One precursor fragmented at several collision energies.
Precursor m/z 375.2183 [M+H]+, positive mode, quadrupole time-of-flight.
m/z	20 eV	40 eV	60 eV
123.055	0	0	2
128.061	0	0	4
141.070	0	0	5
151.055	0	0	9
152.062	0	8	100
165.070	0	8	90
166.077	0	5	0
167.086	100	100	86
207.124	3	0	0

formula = C23H26N4O
smiles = c1(C)cc(C(=O)N2CCN(C(c3ccccc3)c3ccccc3)CC2)nn1C
